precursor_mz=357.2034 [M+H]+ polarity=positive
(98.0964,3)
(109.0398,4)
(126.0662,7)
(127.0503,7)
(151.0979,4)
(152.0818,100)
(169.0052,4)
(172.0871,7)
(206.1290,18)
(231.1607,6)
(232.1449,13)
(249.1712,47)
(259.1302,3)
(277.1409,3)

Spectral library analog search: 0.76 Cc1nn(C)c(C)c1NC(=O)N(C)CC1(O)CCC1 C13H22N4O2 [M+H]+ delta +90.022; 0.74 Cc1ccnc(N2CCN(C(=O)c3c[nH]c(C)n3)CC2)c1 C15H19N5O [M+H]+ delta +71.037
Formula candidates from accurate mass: C18H24N6O2 (+0.1 ppm), C14H29FN2O7 (+0.7 ppm), C18H32N2OS2 (+1.5 ppm), C12H30Cl2N8 (-2.6 ppm), C16H29N4O3P (-4.5 ppm); 24 CHNOPSFCl formulas within 5 ppm
Give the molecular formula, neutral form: C18H24N6O2
Annotate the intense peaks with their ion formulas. 249.1712 C13H21N4O+; 232.1449 C13H18N3O+; 206.1290 C11H16N3O+; 152.0818 C7H10N3O+; 126.0662 C5H8N3O+
Suggested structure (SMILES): Cc1cn[nH]c1C(=O)N1CCN(C(=O)c2[nH]ncc2C)C2CCCCC21
MS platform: Orbitrap ID-X
Collision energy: NCE 30
